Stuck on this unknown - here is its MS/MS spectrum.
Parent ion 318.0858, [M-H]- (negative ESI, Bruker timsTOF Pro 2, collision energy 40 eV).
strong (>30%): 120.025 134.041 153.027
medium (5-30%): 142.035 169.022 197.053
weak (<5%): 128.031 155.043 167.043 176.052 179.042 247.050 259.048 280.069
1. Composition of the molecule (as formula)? C16H12F3N3O
2. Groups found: amide, aniline nitrogen, nitrile, benzene ring, aryl fluoride
3. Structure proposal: CC(=O)Nc1cc(F)c(F)cc1NCc1cc(F)ccc1C#N
